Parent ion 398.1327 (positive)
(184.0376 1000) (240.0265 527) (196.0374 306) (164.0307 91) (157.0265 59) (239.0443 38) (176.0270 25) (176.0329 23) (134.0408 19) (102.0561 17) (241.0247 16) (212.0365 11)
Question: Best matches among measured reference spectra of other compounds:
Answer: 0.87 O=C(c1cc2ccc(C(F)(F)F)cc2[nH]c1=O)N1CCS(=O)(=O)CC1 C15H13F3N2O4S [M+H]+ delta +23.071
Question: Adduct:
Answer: [M+H]+
Question: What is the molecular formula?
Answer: C18H18F3N3O4
Question: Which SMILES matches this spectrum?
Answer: COC(=O)N1CCN(C(=O)c2cc3ccc(C(F)(F)F)cc3[nH]c2=O)CC1C
Question: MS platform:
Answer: Bruker timsTOF Pro 2
Question: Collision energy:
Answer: 60 eV
Question: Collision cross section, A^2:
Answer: 190.9
